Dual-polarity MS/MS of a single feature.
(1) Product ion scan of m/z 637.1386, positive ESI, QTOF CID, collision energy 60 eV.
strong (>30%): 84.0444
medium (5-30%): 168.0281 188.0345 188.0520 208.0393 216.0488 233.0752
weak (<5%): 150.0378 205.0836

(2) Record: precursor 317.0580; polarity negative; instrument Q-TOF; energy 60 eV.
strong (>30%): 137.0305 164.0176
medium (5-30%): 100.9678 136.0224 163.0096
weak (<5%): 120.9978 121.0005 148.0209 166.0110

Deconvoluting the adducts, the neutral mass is 318.0657 from 637.1386 as [2M+H]+; 318.0653 from 317.0580 as [M-H]-.
Formula	C13H13F3N2O2S
Fragments	from the [2M+H]+ precursor, 168.0281 C8H7FNS+, 84.0444 C4H6NO+
Smiles	C1CC(=O)NC1C(=O)Nc1ccc(C)cc1SC(F)(F)F
